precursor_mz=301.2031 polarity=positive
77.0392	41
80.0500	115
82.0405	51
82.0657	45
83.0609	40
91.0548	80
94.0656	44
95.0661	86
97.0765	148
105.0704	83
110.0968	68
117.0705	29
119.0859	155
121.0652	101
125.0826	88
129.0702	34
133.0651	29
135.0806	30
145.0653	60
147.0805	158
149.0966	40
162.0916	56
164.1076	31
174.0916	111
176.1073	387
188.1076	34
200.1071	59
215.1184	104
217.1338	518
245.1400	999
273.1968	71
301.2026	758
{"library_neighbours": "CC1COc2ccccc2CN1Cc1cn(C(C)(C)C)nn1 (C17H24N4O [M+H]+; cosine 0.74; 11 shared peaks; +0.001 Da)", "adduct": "[M+H]+", "neutral_mass": "300.1950", "formula": "C17H24N4O", "fragments": "245.1400 C13H17N4O+; 176.1073 C11H14NO+; 147.0805 C10H11O+", "diagnostic_ions": "91.0548 = benzyl/tropylium", "smiles": "Cc1ccc2c(c1)CN(Cc1cn(C(C)(C)C)nn1)CCO2", "instrument": "Bruker timsTOF Pro 2", "collision_energy": "stepped 20/40/60 eV"}
